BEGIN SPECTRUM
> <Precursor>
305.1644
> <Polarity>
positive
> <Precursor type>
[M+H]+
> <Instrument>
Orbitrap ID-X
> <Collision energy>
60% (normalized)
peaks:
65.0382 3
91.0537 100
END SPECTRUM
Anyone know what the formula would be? C20H20N2O. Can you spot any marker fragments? 91.0537 = benzyl/tropylium. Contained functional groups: benzene ring, pyridine. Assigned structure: Cc1cc(NCc2ccccc2)cc(=O)n1Cc1ccccc1.
